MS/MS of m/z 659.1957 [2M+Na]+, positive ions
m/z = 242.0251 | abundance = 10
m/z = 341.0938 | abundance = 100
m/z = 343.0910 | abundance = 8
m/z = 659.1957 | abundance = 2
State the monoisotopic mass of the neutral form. 318.1038. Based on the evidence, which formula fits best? C16H18N2O3S. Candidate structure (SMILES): O=C(O)CN(CCC)C(=O)c1cccc(-c2nc(C)cs2)c1. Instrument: Bruker timsTOF Pro 2. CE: 20/40/60 eV combined. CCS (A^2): 248.4.
